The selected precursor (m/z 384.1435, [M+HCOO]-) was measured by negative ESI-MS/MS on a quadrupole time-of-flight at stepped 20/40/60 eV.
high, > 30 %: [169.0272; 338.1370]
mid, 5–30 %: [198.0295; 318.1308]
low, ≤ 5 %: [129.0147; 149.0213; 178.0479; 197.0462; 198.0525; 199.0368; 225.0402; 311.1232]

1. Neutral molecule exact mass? 339.1446
2. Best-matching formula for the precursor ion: C19H21F3NO4-
3. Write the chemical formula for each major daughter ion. 338.1370 C18H19F3NO2-, 318.1308 C18H18F2NO2-, 169.0272 C9H4F3-
4. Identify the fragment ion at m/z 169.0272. C9H4F3-
5. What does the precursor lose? CH2O2 (formic acid from the adduct) to 338.1370
6. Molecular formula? C18H20F3NO2
7. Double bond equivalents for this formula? 8
8. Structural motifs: amide, benzene ring, trifluoromethyl, alkyne
9. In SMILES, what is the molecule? CC(C(=O)NCC#Cc1ccc(C(F)(F)F)cc1)C1CCOCC1
